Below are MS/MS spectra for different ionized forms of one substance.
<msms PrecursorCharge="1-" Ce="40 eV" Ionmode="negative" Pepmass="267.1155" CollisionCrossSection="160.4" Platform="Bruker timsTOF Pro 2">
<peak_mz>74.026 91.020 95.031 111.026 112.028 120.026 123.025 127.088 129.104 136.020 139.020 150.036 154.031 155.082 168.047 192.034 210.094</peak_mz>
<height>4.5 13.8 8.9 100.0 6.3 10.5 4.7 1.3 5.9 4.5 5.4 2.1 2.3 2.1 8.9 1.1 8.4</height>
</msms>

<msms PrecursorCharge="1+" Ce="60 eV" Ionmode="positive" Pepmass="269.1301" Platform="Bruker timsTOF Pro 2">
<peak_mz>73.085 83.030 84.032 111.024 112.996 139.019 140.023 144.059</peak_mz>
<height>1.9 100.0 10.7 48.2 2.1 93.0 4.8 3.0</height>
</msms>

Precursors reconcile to 268.1228 from 267.1155 as [M-H]-; 268.1228 from 269.1301 as [M+H]+.
formula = C13H17FN2O3
fragments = from the [M+H]+ precursor, 139.019 C7H4FO2+, 111.024 C6H4FO+, 83.030 C5H4F+
smiles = C(C)(C)CNC(=O)CNC(=O)c1cc(F)ccc1O
name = 2-[(5-fluoro-2-hydroxyphenyl)formamido]-N-(2-methylpropyl)acetamide
